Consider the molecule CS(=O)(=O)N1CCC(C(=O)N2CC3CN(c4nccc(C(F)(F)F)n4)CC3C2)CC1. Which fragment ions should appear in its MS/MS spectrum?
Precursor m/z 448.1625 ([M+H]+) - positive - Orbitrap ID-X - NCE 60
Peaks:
MINOR [up to 5%]: [55.0542 [C4H7+]; 56.0495 [C3H6N+]; 176.0431 [C6H5F3N3+]; 190.0584 [C7H7F3N3+]]
MODERATE [5 to 30%]: [44.0495 [C2H6N+]; 82.0650 [C5H8N+]; 83.0728 [C5H9N+]; 96.0807 [C6H10N+]; 108.0113 [C2H6NO2S+]]
MAJOR [over 30%]: [84.0807 [C5H10N+]; 162.0583 [C6H12NO2S+]; 259.1165 [C11H14F3N4+]]
